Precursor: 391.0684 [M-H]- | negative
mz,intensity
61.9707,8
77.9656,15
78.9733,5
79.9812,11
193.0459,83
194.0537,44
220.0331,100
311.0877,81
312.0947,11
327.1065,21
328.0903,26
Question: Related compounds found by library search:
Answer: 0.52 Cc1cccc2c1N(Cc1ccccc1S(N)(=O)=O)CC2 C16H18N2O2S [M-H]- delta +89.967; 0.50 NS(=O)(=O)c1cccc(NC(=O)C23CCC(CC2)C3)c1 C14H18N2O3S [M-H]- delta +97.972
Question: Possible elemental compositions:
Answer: C17H14F2N4O3S (+0.5 ppm), C13H18Cl2N6O4 (-2.5 ppm), C13H13N8O5P (+2.6 ppm), C20H13FN4O2S (+3.4 ppm); 101 CHNOPSFCl formulas within 5 ppm
Question: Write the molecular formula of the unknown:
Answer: C17H14F2N4O3S
Question: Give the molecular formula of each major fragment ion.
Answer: 312.0947 C17H12F2N3O-; 311.0877 C17H11F2N3O-; 220.0331 C10H4F2N3O-; 194.0537 C9H6F2N3-; 79.9812 H2NO2S-; 78.9733 HNO2S-; 77.9656 NO2S-; 61.9707 NOS-
Question: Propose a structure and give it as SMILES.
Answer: NS(=O)(=O)Cc1ccc(C(=O)Nc2cc(-c3cc(F)cc(F)c3)[nH]n2)cc1
Question: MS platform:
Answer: Orbitrap ID-X
Question: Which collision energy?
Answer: NCE 45
